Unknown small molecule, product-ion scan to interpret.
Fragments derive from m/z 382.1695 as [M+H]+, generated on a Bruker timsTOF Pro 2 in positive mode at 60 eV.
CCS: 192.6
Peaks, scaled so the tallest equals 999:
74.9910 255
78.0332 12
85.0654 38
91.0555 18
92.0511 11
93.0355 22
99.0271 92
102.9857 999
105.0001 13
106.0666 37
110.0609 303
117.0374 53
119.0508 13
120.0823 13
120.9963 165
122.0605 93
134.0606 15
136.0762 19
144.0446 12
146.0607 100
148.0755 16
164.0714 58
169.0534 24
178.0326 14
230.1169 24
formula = C19H27NO5S
groups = amide; benzene ring
smiles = O=C(CCS(=O)(=O)C1CCCC1)Nc1cccc(OCC2CCCO2)c1
name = 3-(cyclopentanesulfonyl)-N-{3-[(oxolan-2-yl)methoxy]phenyl}propanamide
